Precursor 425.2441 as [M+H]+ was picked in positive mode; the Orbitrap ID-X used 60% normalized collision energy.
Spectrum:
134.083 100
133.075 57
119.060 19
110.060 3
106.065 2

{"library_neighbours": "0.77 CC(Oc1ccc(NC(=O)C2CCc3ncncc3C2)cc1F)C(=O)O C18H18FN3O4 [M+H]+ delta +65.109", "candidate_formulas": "C17H34ClFN6O3 (+0.8 ppm), C26H28N6 (-1.7 ppm), C22H39ClF2OS (-2.4 ppm), C17H37ClN6O2S (-4.5 ppm); 38 CHNOPSFCl formulas within 5 ppm", "formula": "C26H28N6", "precursor_ion": "C26H29N6+", "fragments": "134.083 C8H10N2+; 133.075 C8H9N2+; 119.060 C7H7N2+", "class": "2-pyridylmethylamines", "groups": "tertiary amine; pyridine", "smiles": "c1ccc(CN(CCN(Cc2ccccn2)Cc2ccccn2)Cc2ccccn2)nc1", "name": "TPEN"}
